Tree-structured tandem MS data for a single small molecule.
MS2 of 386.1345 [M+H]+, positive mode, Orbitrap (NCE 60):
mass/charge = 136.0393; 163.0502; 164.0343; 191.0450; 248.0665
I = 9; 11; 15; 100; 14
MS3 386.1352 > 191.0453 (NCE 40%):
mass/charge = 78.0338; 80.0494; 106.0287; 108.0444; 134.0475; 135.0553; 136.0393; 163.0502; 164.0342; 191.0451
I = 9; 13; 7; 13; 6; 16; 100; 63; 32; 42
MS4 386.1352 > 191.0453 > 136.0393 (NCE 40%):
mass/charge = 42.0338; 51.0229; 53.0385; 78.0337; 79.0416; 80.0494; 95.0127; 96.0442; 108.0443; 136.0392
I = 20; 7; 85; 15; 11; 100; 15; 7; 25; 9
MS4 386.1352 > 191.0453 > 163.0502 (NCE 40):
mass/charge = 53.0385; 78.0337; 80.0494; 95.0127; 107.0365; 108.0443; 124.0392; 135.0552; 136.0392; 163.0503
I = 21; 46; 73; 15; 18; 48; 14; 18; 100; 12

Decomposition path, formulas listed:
C19H20N3O6+ -(C10H13NO3)-> C9H7N2O3+ -(C2HNO)-> C7H6NO2+
C19H20N3O6+ -(C10H13NO3)-> C9H7N2O3+ -(CO)-> C8H7N2O2+
1. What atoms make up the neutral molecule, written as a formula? C19H19N3O6
2. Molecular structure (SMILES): COc1cccc(C2C3=C(COC3=O)Nc3c2c(=O)n(C)c(=O)n3C)c1OC
